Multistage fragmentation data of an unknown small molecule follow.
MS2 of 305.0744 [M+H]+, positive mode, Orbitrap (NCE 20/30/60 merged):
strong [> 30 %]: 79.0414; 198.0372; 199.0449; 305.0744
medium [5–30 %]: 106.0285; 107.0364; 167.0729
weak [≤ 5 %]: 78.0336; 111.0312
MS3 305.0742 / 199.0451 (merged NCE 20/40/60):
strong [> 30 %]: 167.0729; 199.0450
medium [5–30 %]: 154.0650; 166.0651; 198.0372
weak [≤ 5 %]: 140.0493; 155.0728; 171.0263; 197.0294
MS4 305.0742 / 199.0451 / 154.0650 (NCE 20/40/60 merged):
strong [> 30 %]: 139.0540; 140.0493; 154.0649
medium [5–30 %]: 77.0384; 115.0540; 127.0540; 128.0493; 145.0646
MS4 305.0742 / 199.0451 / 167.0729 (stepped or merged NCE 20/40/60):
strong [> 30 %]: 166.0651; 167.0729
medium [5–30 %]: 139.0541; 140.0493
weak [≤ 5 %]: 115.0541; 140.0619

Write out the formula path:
C18H13N2OS+, minus C6H4NO gives C12H9NS+, minus CHS gives C11H8N+
C18H13N2OS+, minus C6H4NO gives C12H9NS+, minus S gives C12H9N+
Question: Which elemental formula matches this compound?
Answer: C18H12N2OS
Question: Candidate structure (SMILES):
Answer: c1cccc2c1N(C(=O)c1ccncc1)c1ccccc1S2
